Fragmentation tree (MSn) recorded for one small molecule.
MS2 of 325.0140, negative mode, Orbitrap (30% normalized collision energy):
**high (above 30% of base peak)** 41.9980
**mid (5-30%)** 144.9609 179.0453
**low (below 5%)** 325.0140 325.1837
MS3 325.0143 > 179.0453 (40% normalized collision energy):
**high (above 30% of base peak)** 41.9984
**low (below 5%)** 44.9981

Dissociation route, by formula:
C14H11Cl2N2O3- -(C6H4Cl2)-> C8H7N2O3-
Question: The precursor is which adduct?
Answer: [M-H]-
Question: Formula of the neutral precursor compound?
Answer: C14H12Cl2N2O3
Question: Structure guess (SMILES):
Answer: O=C(NCCNC(=O)c1ccc(Cl)cc1Cl)c1ccco1
